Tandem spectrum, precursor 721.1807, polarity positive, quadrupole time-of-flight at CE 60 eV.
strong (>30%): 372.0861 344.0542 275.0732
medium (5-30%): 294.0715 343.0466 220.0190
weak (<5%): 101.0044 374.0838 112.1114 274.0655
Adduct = [2M+Na]+
Formula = C15H18F3NO3S
Rdbe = 6
Smiles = c1(O)c(F)c(F)cc(C(=O)NC2CCCCC2S(=O)CC)c1F
